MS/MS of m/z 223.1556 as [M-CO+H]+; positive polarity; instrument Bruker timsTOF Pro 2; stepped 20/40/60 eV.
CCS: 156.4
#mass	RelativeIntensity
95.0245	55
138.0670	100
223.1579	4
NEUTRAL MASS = 250.1430
CANDIDATE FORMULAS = C12H18N4O2 (+1.0 ppm), C12H26OS2 (+2.9 ppm), C9H19FN4O3 (-3.5 ppm), C10H23N2O3P (-5.6 ppm), C11H22O6 (+6.4 ppm); 7 CHNOPSFCl formulas within 10 ppm
FORMULA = C12H18N4O2
FRAGMENTS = 138.0670 C6H8N3O+, 95.0245 C4H3N2O+
RDBE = 6
GROUPS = amide, lactam, piperazine, pyrazole
SMILES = CC(C)CC1C(=O)NCCN1C(=O)c1cn[nH]c1
NAME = 3-(2-methylpropyl)-4-(1H-pyrazole-4-carbonyl)piperazin-2-one
